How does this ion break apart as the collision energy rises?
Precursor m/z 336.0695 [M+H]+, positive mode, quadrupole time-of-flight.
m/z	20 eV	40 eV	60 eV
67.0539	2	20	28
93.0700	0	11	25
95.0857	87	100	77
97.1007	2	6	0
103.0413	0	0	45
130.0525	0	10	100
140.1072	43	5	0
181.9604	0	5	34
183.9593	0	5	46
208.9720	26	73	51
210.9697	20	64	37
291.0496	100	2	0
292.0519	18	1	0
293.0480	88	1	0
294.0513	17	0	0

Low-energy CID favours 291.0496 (C14H16BrN2+), whereas high-energy CID favours 130.0525 (C8H6N2+).
FRAGMENTS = 291.0496 C14H16BrN2+, 208.9720 C8H6BrN2+, 181.9604 C7H5BrN+, 140.1072 C8H14NO+, 130.0525 C8H6N2+, 103.0413 C7H5N+, 95.0857 C7H11+, 93.0700 C7H9+
FORMULA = C15H18BrN3O
SMILES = N#Cc1cc(Br)ccc1NCC1CCC(C(N)=O)CC1
